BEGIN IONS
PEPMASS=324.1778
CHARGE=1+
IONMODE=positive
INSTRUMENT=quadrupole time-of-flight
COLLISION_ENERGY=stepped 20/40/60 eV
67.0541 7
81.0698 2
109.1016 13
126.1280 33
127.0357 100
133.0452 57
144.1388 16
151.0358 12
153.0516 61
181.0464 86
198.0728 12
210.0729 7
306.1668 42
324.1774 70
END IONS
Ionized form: [M+H]+. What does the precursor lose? H2O (water) to 306.1668. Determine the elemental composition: C18H23F2NO2. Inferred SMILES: O=C(NCC1(CO)CCCCC1)C1CC1c1c(F)cccc1F. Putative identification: 2-(2,6-difluorophenyl)-N-{[1-(hydroxymethyl)cyclohexyl]methyl}cyclopropane-1-carboxamide.
